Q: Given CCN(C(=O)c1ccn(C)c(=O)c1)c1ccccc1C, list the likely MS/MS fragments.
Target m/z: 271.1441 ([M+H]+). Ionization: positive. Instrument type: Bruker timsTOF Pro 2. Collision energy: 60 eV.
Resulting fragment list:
78.0343	9	C5H4N+
80.0498	50	C5H6N+
81.0575	11	C5H7N+
91.0544	25	C7H7+
106.0659	9	C7H8N+
108.0449	14	C6H6NO+
109.0526	100	C6H7NO+
211.0870	9	C13H11N2O+
